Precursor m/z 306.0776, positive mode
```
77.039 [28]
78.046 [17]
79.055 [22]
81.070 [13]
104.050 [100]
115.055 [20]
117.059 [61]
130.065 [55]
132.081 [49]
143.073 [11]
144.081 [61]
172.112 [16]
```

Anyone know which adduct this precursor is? [M+H-H2O]+. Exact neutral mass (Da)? 323.0803. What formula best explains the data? C13H16F3NO3S. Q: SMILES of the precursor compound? O=S(=O)(c1ccccc1NCC1(O)CCCC1)C(F)(F)F. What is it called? 1-{[(2-trifluoromethanesulfonylphenyl)amino]methyl}cyclopentan-1-ol. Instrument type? Bruker timsTOF Pro 2. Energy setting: 60 eV. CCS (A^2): 159.2.
